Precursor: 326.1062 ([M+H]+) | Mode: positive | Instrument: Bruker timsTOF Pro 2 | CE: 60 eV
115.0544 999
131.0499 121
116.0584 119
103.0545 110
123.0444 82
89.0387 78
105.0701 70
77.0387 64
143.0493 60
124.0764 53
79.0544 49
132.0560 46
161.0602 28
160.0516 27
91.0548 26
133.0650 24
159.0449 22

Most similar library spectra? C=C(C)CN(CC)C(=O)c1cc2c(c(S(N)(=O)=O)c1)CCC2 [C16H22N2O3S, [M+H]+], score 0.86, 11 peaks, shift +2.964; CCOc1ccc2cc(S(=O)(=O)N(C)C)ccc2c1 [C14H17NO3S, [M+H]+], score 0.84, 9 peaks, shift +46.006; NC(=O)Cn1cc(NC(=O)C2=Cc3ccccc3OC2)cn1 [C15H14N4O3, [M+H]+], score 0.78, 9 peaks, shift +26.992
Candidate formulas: C15H17ClFN3O2 (-1.3 ppm), C15H19NO5S (+1.6 ppm), C11H19NO10 (-6.1 ppm), C11H13ClFN9 (+7.0 ppm); 58 CHNOPSFCl formulas within 10 ppm
Which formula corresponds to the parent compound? C15H19NO5S
What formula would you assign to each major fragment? 131.0499 C9H7O+, 123.0444 C7H7O2+, 105.0701 C8H9+, 103.0545 C8H7+, 89.0387 C7H5+
Structural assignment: CCOc1ccccc1OCc1ccc(S(=O)(=O)N(C)C)o1
